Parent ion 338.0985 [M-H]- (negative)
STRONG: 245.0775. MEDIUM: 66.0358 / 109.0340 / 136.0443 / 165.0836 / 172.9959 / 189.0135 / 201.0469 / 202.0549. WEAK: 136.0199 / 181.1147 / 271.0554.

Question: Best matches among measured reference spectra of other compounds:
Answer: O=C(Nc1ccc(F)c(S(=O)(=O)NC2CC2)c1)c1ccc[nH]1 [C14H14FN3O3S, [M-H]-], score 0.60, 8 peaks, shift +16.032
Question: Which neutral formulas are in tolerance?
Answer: C23H14FNO (-0.5 ppm), C15H18FN3O3S (+1.4 ppm), C12H19F2N3O4S (-1.9 ppm), C10H19ClFN7OS (+4.0 ppm), C9H21Cl2F2N5O2 (+5.1 ppm); 74 CHNOPSFCl formulas within 10 ppm
Question: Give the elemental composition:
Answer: C15H18FN3O3S
Question: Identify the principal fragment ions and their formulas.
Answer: 245.0775 C10H14FN2O2S-; 172.9959 C6H4FNO2S-; 136.0443 C4H10NO2S-
Question: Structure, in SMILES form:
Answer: CC(C)(C)NS(=O)(=O)c1cc(NC(=O)c2ccc[nH]2)ccc1F
Question: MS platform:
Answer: Bruker timsTOF Pro 2
Question: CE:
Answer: 40 eV
Question: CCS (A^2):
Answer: 179.4
